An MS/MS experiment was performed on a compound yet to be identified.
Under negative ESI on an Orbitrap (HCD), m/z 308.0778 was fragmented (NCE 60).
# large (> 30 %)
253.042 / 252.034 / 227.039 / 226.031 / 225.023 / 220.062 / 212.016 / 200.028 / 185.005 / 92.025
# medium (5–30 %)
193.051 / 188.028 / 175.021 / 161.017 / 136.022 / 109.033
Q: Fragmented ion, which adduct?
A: [M-H]-
Q: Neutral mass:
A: 309.0860
Q: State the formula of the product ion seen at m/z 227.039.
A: C11H7N4S-
Q: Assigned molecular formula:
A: C13H13F2N5S
Q: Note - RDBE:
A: 9
Q: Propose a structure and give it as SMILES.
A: CCc1cc2c(Nc3cnn(C)c3C(F)F)ncnc2s1
